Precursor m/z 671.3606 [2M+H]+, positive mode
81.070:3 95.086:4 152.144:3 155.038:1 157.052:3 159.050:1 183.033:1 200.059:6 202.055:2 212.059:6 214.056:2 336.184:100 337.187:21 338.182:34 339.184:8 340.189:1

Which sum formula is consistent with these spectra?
C18H26ClN3O
Deduce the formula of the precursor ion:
C36H53Cl2N6O2+
Key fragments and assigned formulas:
336.184 C18H27ClN3O+; 212.059 C9H11ClN3O+; 200.059 C8H11ClN3O+; 152.144 C10H18N+; 95.086 C7H11+
Structure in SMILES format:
CC(C)c1ncc(Cl)c(C(=O)N2CCCCC3CCCCC32)n1
Instrument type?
Bruker timsTOF Pro 2
Collision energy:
20/40/60 eV combined
Collision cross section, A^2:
252.5
